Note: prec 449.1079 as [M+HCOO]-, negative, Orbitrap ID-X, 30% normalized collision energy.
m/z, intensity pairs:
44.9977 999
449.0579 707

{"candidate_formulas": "C21H21FO5S (+0.8 ppm), C12H21ClF3N6O2P (-1.8 ppm), C16H31Cl2O3PS (-2.9 ppm); 99 CHNOPSFCl formulas within 5 ppm", "formula": "C21H21FO5S", "precursor_ion": "C22H22FO7S-", "class": "Organooxygen compounds / Carbohydrates and carbohydrate conjugates", "smiles": "OCC1OC(c2ccc(F)c(Cc3cc4ccccc4s3)c2)C(O)C(O)C1O", "name": "Ipragliflozin"}
